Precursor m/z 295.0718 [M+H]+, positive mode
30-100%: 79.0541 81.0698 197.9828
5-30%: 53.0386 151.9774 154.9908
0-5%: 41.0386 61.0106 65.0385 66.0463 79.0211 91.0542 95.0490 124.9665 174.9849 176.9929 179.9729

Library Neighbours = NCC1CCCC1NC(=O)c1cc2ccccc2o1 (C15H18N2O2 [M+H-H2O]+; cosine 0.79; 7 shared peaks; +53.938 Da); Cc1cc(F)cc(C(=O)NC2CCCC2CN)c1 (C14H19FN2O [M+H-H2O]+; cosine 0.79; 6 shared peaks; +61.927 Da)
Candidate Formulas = C11H13F3N2O2S (-1.6 ppm), C9H7F5N6 (-2.4 ppm), C8H14N4O6S (+3.8 ppm), C15H15ClO4 (-4.6 ppm); 25 CHNOPSFCl formulas within 5 ppm
Formula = C11H13F3N2O2S
Fragments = 151.9774 C4HF3NS+; 81.0698 C6H9+; 79.0541 C6H7+
Smiles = FC(F)(F)c1scnc1C(=O)NCC1(O)CCCC1
Name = N-[(1-hydroxycyclopentyl)methyl]-5-(trifluoromethyl)-1,3-thiazole-4-carboxamide
Instrument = Orbitrap ID-X
Collision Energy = NCE 60
